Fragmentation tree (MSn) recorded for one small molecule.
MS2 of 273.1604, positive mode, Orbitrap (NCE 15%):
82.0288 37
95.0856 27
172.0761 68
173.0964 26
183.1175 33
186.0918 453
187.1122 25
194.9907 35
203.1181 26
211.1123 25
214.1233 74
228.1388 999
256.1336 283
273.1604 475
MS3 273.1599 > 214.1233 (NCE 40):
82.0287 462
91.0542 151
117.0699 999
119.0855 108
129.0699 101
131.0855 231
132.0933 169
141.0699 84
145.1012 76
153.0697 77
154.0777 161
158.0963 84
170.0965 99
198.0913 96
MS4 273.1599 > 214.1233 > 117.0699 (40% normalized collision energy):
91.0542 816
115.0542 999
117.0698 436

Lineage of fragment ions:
C16H21N2O2+ -(C2H5NO)-> C14H16NO+ -(C5H7NO)-> C9H9+
ADDUCT: [M+H-H2O]+
FORMULA: C16H22N2O3
CLASS: Fatty Acyls / Fatty amides
SMILES: CC(=CC=CC=CCc1cnco1)C(O)C(C)(C)C(N)=O
NAME: Phthoxazolin
